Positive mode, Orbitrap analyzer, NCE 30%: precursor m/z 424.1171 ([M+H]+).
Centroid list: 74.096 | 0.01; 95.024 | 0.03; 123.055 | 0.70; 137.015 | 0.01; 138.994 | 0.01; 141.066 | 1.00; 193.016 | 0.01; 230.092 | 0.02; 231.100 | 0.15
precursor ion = C21H19ClN5O3+
fragments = 123.055 C6H7N2O+; 95.024 C4H3N2O+
formula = C21H18ClN5O3
rdbe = 15
name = N-(4-{[5-(4-CHLOROPHENYL)-1,3,4-OXADIAZOL-2-YL]METHOXY}PHENYL)-1-ETHYL-1H-PYRAZOLE-3-CARBOXAMIDE
smiles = CCn1ccc(C(=O)Nc2ccc(OCc3nnc(-c4ccc(Cl)cc4)o3)cc2)n1
